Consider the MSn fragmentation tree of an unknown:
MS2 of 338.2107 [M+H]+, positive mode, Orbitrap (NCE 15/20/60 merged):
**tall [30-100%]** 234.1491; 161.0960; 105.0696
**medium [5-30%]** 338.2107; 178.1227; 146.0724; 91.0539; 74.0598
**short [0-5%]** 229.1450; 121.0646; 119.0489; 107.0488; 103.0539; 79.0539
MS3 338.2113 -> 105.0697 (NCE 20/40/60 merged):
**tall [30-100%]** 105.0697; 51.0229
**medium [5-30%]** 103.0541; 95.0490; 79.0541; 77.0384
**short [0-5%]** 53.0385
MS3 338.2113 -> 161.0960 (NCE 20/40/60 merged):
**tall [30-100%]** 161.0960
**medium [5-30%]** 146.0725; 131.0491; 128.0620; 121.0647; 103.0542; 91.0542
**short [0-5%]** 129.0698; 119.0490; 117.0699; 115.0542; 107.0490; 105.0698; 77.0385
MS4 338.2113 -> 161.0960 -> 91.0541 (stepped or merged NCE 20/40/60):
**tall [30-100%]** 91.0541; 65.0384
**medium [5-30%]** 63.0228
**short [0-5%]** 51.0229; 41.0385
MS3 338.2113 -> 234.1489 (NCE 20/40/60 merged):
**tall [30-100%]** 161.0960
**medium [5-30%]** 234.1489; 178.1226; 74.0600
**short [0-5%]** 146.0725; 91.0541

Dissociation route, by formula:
C22H28NO2+ -(C14H19NO2)-> C8H9+
C22H28NO2+ -(C11H15NO)-> C11H13O+ -(C4H6O)-> C7H7+
C22H28NO2+ -(C8H8)-> C14H20NO2+
formula: C22H27NO2
smiles: CCC(=O)N(C1CCc2c(cccc2OC)C1)C(C)c1ccccc1
